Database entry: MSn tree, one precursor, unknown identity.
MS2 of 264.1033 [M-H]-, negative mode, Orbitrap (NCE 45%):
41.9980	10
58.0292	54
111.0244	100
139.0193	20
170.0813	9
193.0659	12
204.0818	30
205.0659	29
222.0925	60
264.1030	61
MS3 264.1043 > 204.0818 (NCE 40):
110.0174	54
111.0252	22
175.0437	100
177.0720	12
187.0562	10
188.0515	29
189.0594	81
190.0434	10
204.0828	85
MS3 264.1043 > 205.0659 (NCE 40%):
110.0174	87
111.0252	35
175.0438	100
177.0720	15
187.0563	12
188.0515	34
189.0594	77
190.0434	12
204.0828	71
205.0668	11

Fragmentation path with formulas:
C14H15FNO3- -(C2H4O2)-> C12H11FNO-
C14H15FNO3- -(C2H5NO)-> C12H10FO2-
FORMULA: C14H16FNO3
SMILES: N1(C(C)=O)CCC(C(=O)c2cc(F)ccc2O)CC1
